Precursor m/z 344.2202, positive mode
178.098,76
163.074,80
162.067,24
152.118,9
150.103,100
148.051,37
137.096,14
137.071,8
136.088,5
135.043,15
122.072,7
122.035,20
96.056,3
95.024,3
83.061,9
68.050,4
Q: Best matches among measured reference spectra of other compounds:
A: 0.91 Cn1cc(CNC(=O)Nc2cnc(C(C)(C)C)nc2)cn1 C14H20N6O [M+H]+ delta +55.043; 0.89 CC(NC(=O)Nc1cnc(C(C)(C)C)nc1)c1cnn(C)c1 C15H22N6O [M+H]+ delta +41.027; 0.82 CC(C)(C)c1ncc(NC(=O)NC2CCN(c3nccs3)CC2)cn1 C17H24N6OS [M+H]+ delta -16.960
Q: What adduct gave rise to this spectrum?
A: [M+H]+
Q: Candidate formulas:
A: C19H28F3NO (+1.8 ppm), C17H25N7O (+2.5 ppm), C17H33N3S2 (+3.9 ppm), C14H31F2N3O2S (+7.0 ppm); 23 CHNOPSFCl formulas within 10 ppm
Q: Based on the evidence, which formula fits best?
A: C17H25N7O
Q: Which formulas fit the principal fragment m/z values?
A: 178.098 C9H12N3O+, 150.103 C8H12N3+, 148.051 C7H6N3O+
Q: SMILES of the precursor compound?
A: CCc1nc2n(n1)CCCC2NC(=O)Nc1cnc(C(C)(C)C)nc1
Q: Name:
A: 1-(2-tert-butylpyrimidin-5-yl)-3-{2-ethyl-5H,6H,7H,8H-[1,2,4]triazolo[1,5-a]pyridin-8-yl}urea
Q: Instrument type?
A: Bruker timsTOF Pro 2
Q: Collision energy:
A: 60 eV
Q: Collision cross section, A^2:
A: 192.6
